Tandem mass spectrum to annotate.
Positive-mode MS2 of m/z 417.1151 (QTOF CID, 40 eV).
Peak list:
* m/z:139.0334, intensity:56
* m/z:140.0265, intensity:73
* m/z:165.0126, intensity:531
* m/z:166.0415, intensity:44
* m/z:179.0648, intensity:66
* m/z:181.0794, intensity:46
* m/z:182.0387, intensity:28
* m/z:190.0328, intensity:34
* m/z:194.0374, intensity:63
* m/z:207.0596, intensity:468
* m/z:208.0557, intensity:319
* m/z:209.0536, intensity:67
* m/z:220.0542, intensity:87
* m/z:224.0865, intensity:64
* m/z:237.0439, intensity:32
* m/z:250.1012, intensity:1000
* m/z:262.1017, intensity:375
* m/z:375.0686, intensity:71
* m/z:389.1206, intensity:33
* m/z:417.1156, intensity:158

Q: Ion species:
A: [M+H]+
Q: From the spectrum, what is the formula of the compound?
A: C20H21ClN4O2S
Q: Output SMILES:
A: CC(C)c1nn(C)c2sc(C(=O)NC3CCN(c4ccccc4Cl)C3=O)cc12
